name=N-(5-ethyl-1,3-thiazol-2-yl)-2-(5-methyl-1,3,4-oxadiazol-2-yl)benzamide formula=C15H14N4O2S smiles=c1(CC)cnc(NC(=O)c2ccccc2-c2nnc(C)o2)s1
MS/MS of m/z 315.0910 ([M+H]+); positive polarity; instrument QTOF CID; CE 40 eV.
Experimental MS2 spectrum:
moz: [90.034, 102.035, 105.034, 130.029, 144.045, 146.024, 147.032, 147.056, 160.040, 187.051]
relInt: [18, 3, 27, 43, 2, 16, 6, 2, 14, 100]
ion: ["C6H4N+", "C7H4N+", "C7H5O+", "C8H4NO+", "C9H6NO+", null, null, "C8H7N2O+", null, "C10H7N2O2+"]
